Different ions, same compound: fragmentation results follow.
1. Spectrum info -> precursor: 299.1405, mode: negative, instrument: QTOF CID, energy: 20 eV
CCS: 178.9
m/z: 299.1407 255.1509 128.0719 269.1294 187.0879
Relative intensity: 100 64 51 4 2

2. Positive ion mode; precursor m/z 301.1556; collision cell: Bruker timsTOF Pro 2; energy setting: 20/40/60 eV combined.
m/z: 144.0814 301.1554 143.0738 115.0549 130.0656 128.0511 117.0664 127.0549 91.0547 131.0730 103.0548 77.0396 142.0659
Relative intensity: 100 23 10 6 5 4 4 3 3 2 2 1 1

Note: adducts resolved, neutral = 300.1478 from 299.1405 as [M-H]-, 300.1483 from 301.1556 as [M+H]+.
{"formula": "C17H20N2O3", "fragments": "from the [M-H]- precursor, 269.1294 C16H17N2O2-, 255.1509 C16H19N2O-, 128.0719 C6H10NO2-", "smiles": "Cc1cn(CC(=O)N2CCC(C)(C(=O)O)C2)c2ccccc12"}
